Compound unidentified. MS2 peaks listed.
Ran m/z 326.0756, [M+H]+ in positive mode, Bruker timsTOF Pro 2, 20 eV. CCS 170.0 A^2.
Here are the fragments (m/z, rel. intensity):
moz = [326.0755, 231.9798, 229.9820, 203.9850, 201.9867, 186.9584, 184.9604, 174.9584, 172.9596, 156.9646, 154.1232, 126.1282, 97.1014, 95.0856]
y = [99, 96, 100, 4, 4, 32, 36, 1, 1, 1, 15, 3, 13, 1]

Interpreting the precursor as [M+H]+ gives M = 326.0756 - 1.0073, i.e. 325.0683 Da.
Elemental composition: C15H20BrNO2, +1.8 ppm, RDBE 6.
Annotated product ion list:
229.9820 C8H9BrNO2+, loss of C7H12
201.9867 C7H9BrNO+, loss of C8H12O
184.9604 C7H6BrO+, loss of C8H15NO
154.1232 C9H16NO+, loss of C6H5BrO
97.1014 C7H13+, loss of C8H8BrNO2
Cleaved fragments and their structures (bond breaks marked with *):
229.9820 *NC(=O)COc1ccccc1Br
184.9604 *COc1ccccc1Br
154.1232 *CC(=O)NC1CCC(C)CC1
97.1014 *C1CCC(C)CC1
These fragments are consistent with 2-(2-bromophenoxy)-N-(4-methylcyclohexyl)acetamide, C15H20BrNO2 (C(=O)(COc1ccccc1Br)NC1CCC(C)CC1).
